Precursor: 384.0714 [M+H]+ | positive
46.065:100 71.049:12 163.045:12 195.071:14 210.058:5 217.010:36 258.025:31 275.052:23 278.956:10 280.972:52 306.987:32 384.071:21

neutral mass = 383.0643
formula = C12H21N3O5S3
precursor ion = C12H22N3O5S3+
groups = methoxy; secondary amine; sulfonamide; thiophene
smiles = N1(CCCOC)CC(NCC)c2cc(S(N)(=O)=O)sc2S1(=O)=O
name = Brinzolamide
instrument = Orbitrap ID-X
collision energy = NCE 20%
